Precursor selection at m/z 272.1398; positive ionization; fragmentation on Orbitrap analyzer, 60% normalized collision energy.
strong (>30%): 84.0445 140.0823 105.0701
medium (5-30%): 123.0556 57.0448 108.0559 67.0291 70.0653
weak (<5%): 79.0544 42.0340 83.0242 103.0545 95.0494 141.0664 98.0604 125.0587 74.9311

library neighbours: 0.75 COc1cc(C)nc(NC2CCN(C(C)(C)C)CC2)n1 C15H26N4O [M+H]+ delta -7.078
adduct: [M+H]+
neutral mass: 271.1321
candidate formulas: C8H17N9S (-0.9 ppm), C15H17N3O2 (+1.6 ppm), C12H18FN3O3 (-2.6 ppm), C12H21ClF3N (+3.9 ppm), C7H21N5O4S (+4.1 ppm); 10 CHNOPSFCl formulas within 5 ppm
formula: C15H17N3O2
rdbe: 9
